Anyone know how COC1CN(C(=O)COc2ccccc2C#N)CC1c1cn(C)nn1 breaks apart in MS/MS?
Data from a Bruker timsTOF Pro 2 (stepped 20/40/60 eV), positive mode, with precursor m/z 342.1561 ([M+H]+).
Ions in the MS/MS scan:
```
77.0388; 15 "C6H5+"
80.0496; 24 "C5H6N+"
94.0653; 45 "C6H8N+"
102.0339; 23 "C7H4N+"
104.0498; 19 "C7H6N+"
107.0607; 32 "C6H7N2+"
108.0685; 19 "C6H8N2+"
110.0684; 13
121.0761; 21 "C7H9N2+"
132.0448; 28 "C8H6NO+"
135.0919; 16
138.0916; 13
149.0712; 39 "C8H9N2O+"
151.0974; 16 "C7H11N4+"
160.0397; 32 "C9H6NO2+"
163.0928; 23
164.0949; 30
183.1245; 50 "C8H15N4O+"
209.1041; 50 "C9H13N4O2+"
342.1568; 100 "C17H20N5O3+"
```
